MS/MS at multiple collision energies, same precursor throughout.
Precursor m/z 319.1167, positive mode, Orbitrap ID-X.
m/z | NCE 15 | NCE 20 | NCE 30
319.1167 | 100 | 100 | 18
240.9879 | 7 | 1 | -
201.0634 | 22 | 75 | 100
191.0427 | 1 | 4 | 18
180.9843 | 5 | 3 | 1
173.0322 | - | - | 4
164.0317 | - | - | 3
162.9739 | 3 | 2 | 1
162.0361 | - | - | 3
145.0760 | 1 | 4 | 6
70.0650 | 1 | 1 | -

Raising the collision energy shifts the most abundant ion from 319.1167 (C16H14F3N4+) to 201.0634 (C9H8F3N2+).
ADDUCT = [M+H]+
FORMULA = C16H13F3N4
SMILES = c12ccccc1n(C1CN(c3cccc(C(F)(F)F)n3)C1)cn2
